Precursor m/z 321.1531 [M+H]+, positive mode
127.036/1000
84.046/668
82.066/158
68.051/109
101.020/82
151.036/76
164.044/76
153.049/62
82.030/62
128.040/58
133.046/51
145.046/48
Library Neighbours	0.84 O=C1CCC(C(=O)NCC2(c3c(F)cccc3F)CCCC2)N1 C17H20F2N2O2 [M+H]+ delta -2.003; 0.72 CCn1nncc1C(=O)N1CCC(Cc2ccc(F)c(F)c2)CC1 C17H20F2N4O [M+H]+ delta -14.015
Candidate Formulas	C16H18F2N4O (+3.0 ppm), C17H27Cl2F (-4.9 ppm), C10H21ClN8O2 (-5.5 ppm); 35 CHNOPSFCl formulas within 10 ppm
Formula	C16H18F2N4O
Smiles	Cn1cc(C(=O)N2CCC(Cc3ccc(F)c(F)c3)CC2)nn1
Instrument	Bruker timsTOF Pro 2
Collision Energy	60 eV
Ccs	177.0
